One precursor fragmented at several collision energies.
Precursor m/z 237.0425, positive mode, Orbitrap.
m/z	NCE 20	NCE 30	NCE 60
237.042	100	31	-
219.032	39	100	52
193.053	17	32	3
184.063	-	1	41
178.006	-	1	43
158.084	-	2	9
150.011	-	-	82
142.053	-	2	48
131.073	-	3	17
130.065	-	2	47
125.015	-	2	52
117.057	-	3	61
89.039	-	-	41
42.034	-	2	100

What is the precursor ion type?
[M+H]+
Fragment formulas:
219.032 C11H8ClN2O+, 193.053 C10H10ClN2+, 184.063 C11H8N2O+, 142.053 C9H6N2+, 125.015 C7H6Cl+
Formula:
C11H9ClN2O2
Deduced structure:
c1(C(=O)O)cn(C)nc1-c1ccccc1Cl
